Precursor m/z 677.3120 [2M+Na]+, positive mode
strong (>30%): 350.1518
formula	C15H25N3O3S
instrument	Bruker timsTOF Pro 2
collision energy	20/40/60 eV combined
ccs	271.6
